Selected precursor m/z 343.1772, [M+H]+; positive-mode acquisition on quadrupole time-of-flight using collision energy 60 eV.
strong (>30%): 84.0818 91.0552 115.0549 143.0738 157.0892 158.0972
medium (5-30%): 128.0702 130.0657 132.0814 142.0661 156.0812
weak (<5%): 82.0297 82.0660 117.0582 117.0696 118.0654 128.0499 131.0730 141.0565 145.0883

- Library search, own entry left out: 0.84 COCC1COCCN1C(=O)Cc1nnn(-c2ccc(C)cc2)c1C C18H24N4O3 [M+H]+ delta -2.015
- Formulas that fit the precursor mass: C18H22N4O3 (+2.1 ppm), C14H30O7S (-3.8 ppm), C10H26N6O5S (+4.0 ppm), C15H28F2O4S (+6.7 ppm); 47 CHNOPSFCl formulas within 10 ppm
- MolecularFormula: C18H22N4O3
- Which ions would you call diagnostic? 84.0818 = tetrahydropyridinium (piperidine type)
- Output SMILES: C(C(=O)N1CCCCC1C(=O)O)c1nnn(-c2ccc(C)cc2)c1C
- Identify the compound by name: 1-{2-[5-methyl-1-(4-methylphenyl)-1H-1,2,3-triazol-4-yl]acetyl}piperidine-2-carboxylic acid
